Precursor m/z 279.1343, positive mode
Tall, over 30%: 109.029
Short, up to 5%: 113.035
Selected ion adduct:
[M+H]+
What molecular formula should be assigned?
C14H18N2O4
Assigned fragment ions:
109.029 C6H5O2+
SMILES:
CCCN(C(=O)c1ccc(C)o1)C1CC(=O)N(C)C1=O
MS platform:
Bruker timsTOF Pro 2
Collision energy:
40 eV
CCS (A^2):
160.3
